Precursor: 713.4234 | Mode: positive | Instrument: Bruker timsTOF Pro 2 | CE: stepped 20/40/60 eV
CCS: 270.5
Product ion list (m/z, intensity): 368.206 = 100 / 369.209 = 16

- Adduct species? [2M+Na]+
- Which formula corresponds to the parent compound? C18H27N5O2
